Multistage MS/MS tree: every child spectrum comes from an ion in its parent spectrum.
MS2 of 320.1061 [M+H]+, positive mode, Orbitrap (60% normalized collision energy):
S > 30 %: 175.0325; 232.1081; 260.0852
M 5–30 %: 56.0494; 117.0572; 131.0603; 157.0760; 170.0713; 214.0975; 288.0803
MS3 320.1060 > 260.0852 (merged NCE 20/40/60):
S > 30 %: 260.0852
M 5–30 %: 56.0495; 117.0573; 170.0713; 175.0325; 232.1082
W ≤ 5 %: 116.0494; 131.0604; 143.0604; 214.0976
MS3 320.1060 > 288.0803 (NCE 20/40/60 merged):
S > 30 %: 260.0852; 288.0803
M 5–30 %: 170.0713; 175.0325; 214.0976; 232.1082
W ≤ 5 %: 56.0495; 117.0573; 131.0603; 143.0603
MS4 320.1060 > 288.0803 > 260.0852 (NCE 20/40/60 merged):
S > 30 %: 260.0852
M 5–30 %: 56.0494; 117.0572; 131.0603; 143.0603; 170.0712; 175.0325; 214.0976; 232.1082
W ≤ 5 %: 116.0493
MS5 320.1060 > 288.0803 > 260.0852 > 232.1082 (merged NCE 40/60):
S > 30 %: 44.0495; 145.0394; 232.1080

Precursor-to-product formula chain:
C15H18N3O3S+ -(C2H4O2)-> C13H14N3OS+
C15H18N3O3S+ -(CH4O)-> C14H14N3O2S+ -(CO)-> C13H14N3OS+
Which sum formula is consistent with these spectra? C15H17N3O3S
Structure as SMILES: COC(=O)CSc1nc(N2CCOCC2)c2ccccc2n1
